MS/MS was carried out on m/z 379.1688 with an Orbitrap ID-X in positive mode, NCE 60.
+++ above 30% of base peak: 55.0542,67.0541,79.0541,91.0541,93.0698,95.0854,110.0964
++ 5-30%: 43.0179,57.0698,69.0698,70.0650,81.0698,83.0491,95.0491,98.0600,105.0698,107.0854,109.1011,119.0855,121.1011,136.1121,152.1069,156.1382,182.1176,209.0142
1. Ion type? [M+H]+
2. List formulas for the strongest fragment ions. 95.0854 C7H11+, 93.0698 C7H9+, 67.0541 C5H7+
3. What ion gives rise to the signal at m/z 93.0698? C7H9+
4. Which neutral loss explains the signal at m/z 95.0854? C12H16N2O4S
5. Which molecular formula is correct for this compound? C19H26N2O4S
6. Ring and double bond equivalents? 8
7. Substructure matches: urea; thioether; benzene ring; pyrrolidine
8. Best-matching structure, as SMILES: c1c(NC(=O)N2CCC(C3CCOCC3)C2)c(SC)cc2c1OCCO2
